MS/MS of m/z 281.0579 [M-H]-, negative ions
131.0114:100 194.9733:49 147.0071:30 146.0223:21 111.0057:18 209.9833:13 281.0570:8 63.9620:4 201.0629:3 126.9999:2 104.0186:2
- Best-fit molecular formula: C10H13F3N2O2S
- Fragment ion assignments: 194.9733 C6H2F3O2S-, 131.0114 C6H2F3-, 111.0057 C6HF2-, 63.9620 O2S-
- Anyone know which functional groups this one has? primary amine; sulfonamide; benzene ring; aryl fluoride
- Structure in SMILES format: c1(F)cc(S(=O)(=O)NC(C)(C)CN)cc(F)c1F
- What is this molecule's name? N-(1-amino-2-methylpropan-2-yl)-3,4,5-trifluorobenzene-1-sulfonamide
- Instrument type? Bruker timsTOF Pro 2
- Collision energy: 40 eV
- CCS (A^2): 153.0
